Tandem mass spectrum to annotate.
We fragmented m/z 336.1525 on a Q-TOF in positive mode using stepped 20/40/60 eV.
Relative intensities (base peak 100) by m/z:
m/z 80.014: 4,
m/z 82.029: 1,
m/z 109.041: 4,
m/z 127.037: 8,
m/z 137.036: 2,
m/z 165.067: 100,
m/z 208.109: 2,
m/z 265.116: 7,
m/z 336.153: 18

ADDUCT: [M+H]+
NEUTRAL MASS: 335.1445
PRECURSOR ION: C17H20F2N3O2+
FRAGMENTS: 165.067 C8H9N2O2+; 127.037 C7H5F2+
FORMULA: C17H19F2N3O2
SMILES: CCN(Cc1c(F)cccc1F)C(=O)c1nn2c(c1C)OCCC2
